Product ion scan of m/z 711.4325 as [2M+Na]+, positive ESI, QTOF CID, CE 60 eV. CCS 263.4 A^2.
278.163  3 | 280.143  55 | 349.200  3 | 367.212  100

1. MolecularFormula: C19H28N4O2
2. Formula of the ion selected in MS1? C38H56N8NaO4+
3. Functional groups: amide; alcohol; tertiary amine; benzene ring; piperidine; pyrazole
4. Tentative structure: CCn1nc(CN2CCCC(O)(CC(=O)N(C)C)C2)c2ccccc21
5. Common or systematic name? 2-{1-[(1-ethyl-1H-indazol-3-yl)methyl]-3-hydroxypiperidin-3-yl}-N,N-dimethylacetamide
